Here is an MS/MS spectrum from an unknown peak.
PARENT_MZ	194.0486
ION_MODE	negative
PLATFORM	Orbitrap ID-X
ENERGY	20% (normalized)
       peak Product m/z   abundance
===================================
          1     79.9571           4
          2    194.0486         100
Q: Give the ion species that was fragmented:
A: [M-H]-
Q: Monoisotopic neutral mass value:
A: 195.0565
Q: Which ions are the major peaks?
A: 79.9571 O3S-
Q: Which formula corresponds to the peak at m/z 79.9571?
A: O3S-
Q: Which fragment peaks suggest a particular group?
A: 79.9571 = SO3 radical anion
Q: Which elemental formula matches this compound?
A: C6H13NO4S
Q: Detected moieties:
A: tertiary amine, sulfonic acid, morpholine
Q: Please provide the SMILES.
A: O=S(=O)(O)CCN1CCOCC1
Q: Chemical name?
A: MES
